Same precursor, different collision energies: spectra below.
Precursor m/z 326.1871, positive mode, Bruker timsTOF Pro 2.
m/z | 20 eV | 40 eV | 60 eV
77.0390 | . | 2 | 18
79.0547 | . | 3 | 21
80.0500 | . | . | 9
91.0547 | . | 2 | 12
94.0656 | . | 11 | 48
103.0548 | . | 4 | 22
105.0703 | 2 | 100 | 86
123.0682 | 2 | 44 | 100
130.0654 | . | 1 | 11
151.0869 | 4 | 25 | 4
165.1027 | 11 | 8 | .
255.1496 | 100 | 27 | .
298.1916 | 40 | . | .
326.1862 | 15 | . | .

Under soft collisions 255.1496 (C16H19N2O+) leads; under hard collisions 123.0682 (C7H9NO+) leads.
Question: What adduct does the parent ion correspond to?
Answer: [M+H]+
Question: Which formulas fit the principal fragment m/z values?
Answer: 298.1916 C18H24N3O+, 255.1496 C16H19N2O+, 165.1027 C9H13N2O+, 151.0869 C8H11N2O+, 130.0654 C9H8N+, 123.0682 C7H9NO+, 105.0703 C8H9+, 103.0548 C8H7+
Question: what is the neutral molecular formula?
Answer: C19H23N3O2
Question: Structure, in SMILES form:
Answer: Cn1ccc(CN2CCCNC(=O)C2Cc2ccccc2)cc1=O
Question: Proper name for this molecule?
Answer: 3-benzyl-4-[(1-methyl-2-oxo-1,2-dihydropyridin-4-yl)methyl]-1,4-diazepan-2-one
